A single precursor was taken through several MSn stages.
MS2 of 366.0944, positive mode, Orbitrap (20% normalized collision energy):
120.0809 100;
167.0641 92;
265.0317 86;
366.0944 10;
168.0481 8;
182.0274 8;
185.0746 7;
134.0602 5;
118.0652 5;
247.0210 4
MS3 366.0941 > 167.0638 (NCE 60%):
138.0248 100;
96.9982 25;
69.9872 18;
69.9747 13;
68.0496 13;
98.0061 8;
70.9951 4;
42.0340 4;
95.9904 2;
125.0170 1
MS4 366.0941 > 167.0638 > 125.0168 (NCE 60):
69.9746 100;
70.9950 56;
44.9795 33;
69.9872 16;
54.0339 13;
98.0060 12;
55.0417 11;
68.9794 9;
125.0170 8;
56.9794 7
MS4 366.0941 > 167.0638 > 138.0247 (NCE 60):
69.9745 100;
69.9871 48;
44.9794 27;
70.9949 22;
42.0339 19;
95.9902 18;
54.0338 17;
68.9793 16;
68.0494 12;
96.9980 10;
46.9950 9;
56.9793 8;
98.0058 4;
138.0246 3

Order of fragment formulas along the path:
C16H20N3O3S2+ -(C8H9NO3S)-> C8H11N2S+ -(C3H6)-> C5H5N2S+
C16H20N3O3S2+ -(C8H9NO3S)-> C8H11N2S+ -(C2H5)-> C6H6N2S+
- In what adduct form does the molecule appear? [M+H]+
- Candidate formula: C16H19N3O3S2
- SMILES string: c12ccccc1N(S(=O)(=O)NC(=O)c1sc(CCC)nc1C)CC2
